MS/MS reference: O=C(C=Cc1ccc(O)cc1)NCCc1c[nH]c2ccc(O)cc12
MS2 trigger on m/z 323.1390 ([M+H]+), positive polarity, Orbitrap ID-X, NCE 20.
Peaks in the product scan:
147.0437 100 C9H7O2+
160.0754 8 C10H10NO+
177.1022 3 C10H13N2O+
